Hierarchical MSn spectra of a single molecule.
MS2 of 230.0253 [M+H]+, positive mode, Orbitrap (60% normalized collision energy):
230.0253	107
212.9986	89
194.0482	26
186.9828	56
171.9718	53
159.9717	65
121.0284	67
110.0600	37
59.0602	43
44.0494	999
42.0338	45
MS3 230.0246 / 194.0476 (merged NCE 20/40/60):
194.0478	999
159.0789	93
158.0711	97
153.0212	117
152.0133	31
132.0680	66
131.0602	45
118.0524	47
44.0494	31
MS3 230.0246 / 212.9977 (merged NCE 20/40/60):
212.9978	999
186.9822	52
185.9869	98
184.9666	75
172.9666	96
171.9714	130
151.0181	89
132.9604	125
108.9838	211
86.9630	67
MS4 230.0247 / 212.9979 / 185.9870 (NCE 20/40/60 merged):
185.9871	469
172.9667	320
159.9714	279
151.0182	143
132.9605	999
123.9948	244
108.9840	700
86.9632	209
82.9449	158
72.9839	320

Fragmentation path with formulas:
C9H10Cl2N3+, minus ClH gives C9H9ClN3+
C9H10Cl2N3+, minus H3N gives C9H7Cl2N2+, minus CHN gives C8H6Cl2N+
MolecularFormula:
C9H9Cl2N3
What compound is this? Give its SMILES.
Clc1cccc(Cl)c1NC1=NCCN1
Chemical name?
clonidine
